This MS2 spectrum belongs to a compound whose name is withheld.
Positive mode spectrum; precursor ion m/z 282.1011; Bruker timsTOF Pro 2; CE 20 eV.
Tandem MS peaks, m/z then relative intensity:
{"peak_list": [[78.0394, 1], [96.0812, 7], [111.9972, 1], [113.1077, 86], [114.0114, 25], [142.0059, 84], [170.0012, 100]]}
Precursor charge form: [M+H]+
Deduce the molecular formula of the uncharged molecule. C13H16ClN3O2
Detected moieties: pyridine, aryl chloride
Assigned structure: CC(C)CCc1noc(Cn2ccc(Cl)cc2=O)n1
